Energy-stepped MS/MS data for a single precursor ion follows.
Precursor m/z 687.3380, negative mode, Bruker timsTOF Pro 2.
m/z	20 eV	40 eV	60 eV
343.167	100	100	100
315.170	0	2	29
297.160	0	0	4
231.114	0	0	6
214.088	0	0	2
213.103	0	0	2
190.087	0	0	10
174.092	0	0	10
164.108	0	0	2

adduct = [2M-H]-
fragments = 343.167 C19H23N2O4-, 315.170 C18H23N2O3-, 190.087 C11H12NO2-
formula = C19H24N2O4
smiles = CC(C)(C)c1cccc(NC(=O)c2coc(C3CCOCC3)n2)c1O
